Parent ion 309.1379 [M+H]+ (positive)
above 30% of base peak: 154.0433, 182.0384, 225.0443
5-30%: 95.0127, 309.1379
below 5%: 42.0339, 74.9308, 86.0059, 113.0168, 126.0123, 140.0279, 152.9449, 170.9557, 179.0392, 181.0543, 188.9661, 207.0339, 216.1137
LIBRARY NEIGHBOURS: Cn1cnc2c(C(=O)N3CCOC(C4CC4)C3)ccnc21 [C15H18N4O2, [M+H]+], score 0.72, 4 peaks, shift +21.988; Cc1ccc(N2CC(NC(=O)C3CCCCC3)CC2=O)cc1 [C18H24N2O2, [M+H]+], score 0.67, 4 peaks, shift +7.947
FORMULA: C14H20N4O2S
FRAGMENTS: 225.0443 C8H9N4O2S+, 181.0543 C7H9N4S+
SMILES: CCCCCCn1c(=O)c2c(nc3n2CCS3)n(C)c1=O
INSTRUMENT: Orbitrap ID-X
COLLISION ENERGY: NCE 45%
